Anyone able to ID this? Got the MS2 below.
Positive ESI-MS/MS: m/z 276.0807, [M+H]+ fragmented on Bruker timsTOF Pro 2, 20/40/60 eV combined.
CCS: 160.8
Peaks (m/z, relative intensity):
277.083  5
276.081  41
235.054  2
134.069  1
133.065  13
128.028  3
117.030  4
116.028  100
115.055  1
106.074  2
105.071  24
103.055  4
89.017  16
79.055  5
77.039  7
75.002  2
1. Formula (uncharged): C13H13N3O2S
2. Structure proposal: Cc1nsc(NC(=O)C2COc3ccccc3C2)n1
